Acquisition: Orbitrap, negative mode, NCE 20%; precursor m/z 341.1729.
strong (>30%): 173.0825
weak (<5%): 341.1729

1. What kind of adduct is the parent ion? [M-H]-
2. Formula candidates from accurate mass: C17H22N6O2 (-0.7 ppm), C14H26ClF3N4 (+1.1 ppm), C9H24ClFN10O (-1.6 ppm), C15H32FO3PS (+2.3 ppm); 21 CHNOPSFCl formulas within 5 ppm
3. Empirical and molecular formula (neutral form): C17H22N6O2
4. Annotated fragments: 173.0825 C9H9N4-
5. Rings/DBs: 10
6. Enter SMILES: Cc1nc(-c2cccc(NC(=O)NC(C)CN3CCCC3=O)c2)n[nH]1
